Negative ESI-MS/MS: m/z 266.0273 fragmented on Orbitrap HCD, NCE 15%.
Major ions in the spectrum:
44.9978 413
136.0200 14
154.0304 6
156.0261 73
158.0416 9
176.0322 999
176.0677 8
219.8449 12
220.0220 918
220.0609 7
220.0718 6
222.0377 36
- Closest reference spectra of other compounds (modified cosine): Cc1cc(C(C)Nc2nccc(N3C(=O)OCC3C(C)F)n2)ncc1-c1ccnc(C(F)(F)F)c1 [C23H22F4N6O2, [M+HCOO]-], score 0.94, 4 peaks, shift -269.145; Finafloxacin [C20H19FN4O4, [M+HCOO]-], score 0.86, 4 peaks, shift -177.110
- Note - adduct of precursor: [M+HCOO]-
- Top-ranked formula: C8H6F3NO3
- Losses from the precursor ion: CO2 (carbon dioxide) to 222.0377; CH2O2 (formic acid from the adduct) to 220.0220
- double_bond_equivalents: 5
- Connectivity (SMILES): O=C(O)c1cccn(CC(F)(F)F)c1=O
